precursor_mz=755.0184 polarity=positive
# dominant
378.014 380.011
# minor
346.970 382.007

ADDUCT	[2M+H]+
FORMULA	C16H12ClN3O2S2
PRECURSOR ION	C32H25Cl2N6O4S4+
INSTRUMENT	Bruker timsTOF Pro 2
COLLISION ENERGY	20 eV
CCS	248.9
